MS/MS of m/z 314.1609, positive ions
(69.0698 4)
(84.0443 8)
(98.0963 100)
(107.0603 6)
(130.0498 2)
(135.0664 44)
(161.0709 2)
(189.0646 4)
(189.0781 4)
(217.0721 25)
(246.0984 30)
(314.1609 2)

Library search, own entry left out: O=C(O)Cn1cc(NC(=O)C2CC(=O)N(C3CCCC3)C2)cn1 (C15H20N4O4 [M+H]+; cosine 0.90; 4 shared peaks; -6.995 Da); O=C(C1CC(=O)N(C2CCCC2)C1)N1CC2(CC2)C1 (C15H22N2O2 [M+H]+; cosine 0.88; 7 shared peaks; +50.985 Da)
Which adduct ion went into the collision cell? [M+H]+
Which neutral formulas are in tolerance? C16H19N5O2 (-0.8 ppm), C15H23NO6 (+3.5 ppm), C11H22F3N5S (-3.8 ppm), C13H20FN5O3 (-4.5 ppm); 13 CHNOPSFCl formulas within 5 ppm
From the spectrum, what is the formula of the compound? C16H19N5O2
Interpreted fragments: 246.0984 C11H12N5O2+, 217.0721 C10H9N4O2+, 135.0664 C6H7N4+, 98.0963 C6H12N+, 84.0443 C4H6NO+
Propose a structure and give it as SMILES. O=C(Nc1ccc2n[nH]nc2c1)C1CC(=O)N(C2CCCC2)C1
Instrument: Orbitrap ID-X
Collision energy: NCE 30%
